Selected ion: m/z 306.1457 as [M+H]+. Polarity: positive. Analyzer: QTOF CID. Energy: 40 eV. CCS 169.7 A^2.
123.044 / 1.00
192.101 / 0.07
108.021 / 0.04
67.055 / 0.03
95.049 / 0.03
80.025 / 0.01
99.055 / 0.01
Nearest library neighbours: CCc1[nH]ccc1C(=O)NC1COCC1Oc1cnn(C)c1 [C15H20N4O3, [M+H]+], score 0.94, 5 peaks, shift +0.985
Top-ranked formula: C15H19N3O4
Give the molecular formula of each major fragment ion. 192.101 C11H14NO2+; 123.044 C7H7O2+; 67.055 C5H7+
Functional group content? amide, furan, pyrazole
Can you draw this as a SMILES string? C(=O)(NC1COCC1Oc1cnn(C)c1)c1ccoc1CC
Name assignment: 2-ethyl-N-[(3S,4S)-4-[(1-methyl-1H-pyrazol-4-yl)oxy]oxolan-3-yl]furan-3-carboxamide
